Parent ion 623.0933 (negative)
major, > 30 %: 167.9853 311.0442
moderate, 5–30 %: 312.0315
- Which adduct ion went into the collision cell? [2M-H]-
- Molecular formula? C9H11F3N4O3S
- Annotated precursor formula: C18H21F6N8O6S2-
- Notes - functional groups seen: alcohol; urea; trifluoromethyl
- Deduced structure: O=C(Nc1nnc(C(F)(F)F)s1)NC1(CO)CCOC1
- Instrument: Bruker timsTOF Pro 2
- Which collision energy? stepped 20/40/60 eV
- CCS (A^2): 230.0
